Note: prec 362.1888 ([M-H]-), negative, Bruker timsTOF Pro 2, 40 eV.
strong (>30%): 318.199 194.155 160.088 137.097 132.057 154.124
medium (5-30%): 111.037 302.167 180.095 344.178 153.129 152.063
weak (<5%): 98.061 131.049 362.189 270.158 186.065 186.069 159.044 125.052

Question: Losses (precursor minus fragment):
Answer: CO2 (carbon dioxide) to 318.199
Question: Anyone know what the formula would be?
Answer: C19H26FN3O3
Question: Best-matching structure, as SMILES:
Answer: C1CCCC(CC(=O)O)(CC(=O)NC2CCN(c3ncccc3F)C2)C1
